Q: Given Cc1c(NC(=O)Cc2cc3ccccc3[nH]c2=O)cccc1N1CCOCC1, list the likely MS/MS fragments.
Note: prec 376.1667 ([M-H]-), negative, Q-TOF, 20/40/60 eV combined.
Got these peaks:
large: 158.061 [C10H8NO-]; 184.041 [C11H6NO2-]; 376.168 [C22H22N3O3-]
medium: 130.067 [C9H8N-]
small: 122.061; 156.045 [C10H6NO-]; 157.052 [C10H7NO-]
